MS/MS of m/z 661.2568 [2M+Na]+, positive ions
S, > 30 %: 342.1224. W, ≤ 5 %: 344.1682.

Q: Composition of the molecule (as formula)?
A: C16H18FN3O3
Q: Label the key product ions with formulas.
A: 342.1224 C16H18FN3NaO3+
Q: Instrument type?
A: Bruker timsTOF Pro 2
Q: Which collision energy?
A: 40 eV
Q: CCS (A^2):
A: 244.9
